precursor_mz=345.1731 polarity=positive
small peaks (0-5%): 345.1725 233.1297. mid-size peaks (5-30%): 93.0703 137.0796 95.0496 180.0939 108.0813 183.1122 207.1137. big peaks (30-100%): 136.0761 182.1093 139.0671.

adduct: [M+H]+
candidate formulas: C18H21FN4O2 (+2.8 ppm), C13H21F5N4O (+6.6 ppm), C17H25FO6 (+6.7 ppm), C13H28O10 (-7.0 ppm); 53 CHNOPSFCl formulas within 10 ppm
formula: C18H21FN4O2
precursor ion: C18H22FN4O2+
rdbe: 10
smiles: O=C1NC2(C(=O)N3CCN(c4ccc(F)cn4)CC3)CC3CC1C2C3
instrument: Bruker timsTOF Pro 2
collision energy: 40 eV
ccs: 175.2
